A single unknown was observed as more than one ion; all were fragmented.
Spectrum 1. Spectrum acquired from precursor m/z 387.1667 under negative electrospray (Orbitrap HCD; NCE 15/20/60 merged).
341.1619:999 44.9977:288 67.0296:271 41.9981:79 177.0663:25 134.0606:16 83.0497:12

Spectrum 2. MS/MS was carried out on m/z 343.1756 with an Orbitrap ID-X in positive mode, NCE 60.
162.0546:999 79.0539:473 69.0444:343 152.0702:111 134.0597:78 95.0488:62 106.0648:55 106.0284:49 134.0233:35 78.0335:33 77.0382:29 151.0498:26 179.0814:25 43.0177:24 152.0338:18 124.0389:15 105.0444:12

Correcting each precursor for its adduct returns 342.1685 from 387.1667 as [M+HCOO]-, 342.1683 from 343.1756 as [M+H]+.
Question: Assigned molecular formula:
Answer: C18H22N4O3
Question: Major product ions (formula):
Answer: from the [M+H]+ precursor, 162.0546 C9H8NO2+; 134.0597 C8H8NO+; 95.0488 C6H7O+; 79.0539 C6H7+; 69.0444 C3H5N2+
Question: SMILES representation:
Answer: O=C(NC1CC(Cn2cccn2)CC1O)c1cnc2c(c1)CCCO2
